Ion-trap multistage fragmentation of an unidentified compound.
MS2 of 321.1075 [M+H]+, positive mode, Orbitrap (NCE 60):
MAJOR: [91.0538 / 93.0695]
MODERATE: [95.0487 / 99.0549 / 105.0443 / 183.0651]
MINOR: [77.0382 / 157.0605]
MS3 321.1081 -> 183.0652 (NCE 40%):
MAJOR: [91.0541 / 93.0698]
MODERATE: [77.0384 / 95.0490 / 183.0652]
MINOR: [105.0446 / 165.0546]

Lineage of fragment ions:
C15H17N2O6+ -(C6H6N2O2)-> C9H11O4+
Formula	C15H16N2O6
Smiles	Cc1cc(NC(=O)COC(=O)C2C3CC4OC(=O)C2C4C3)no1
